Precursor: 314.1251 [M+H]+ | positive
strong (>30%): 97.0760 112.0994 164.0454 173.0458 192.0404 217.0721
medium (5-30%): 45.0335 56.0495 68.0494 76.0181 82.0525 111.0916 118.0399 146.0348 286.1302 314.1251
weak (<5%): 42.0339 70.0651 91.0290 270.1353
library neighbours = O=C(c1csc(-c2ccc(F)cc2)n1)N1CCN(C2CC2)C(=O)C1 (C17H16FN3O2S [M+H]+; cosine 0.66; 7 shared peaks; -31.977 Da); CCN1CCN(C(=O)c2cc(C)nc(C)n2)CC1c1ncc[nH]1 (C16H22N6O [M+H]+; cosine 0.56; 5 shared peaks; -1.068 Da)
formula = C15H15N5O3
fragments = 286.1302 C14H16N5O2+; 217.0721 C10H9N4O2+; 173.0458 C8H5N4O+; 112.0994 C6H12N2+; 97.0760 C5H9N2+
rdbe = 11
name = 1-cyclopropyl-4-{4-oxo-3H,4H-pyrido[3,4-d]pyrimidine-6-carbonyl}piperazin-2-one
smiles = n1c[nH]c2cnc(C(=O)N3CCN(C4CC4)C(=O)C3)cc2c1=O
instrument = Orbitrap ID-X, MSn scans merged into one pseudo-MS2
collision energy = NCE 20/30/40/60 merged
